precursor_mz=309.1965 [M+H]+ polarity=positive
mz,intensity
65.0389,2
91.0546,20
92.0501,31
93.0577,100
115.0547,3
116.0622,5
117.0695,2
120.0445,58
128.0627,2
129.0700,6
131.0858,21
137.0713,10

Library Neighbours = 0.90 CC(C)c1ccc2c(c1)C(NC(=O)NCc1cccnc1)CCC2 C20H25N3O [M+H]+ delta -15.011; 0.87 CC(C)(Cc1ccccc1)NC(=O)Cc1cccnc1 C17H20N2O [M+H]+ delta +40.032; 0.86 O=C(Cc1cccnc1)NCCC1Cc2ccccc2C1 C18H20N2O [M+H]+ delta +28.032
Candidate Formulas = C20H24N2O (+1.2 ppm), C17H25FN2O2 (-2.5 ppm), C17H28N2OS (-9.8 ppm); 17 CHNOPSFCl formulas within 10 ppm
Formula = C20H24N2O
Diagnostic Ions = 91.0546 = benzyl/tropylium
Smiles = CC(C)c1ccc2c(c1)C(NC(=O)Cc1cccnc1)CCC2
Instrument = Bruker timsTOF Pro 2
Collision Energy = 60 eV
Ccs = 189.0
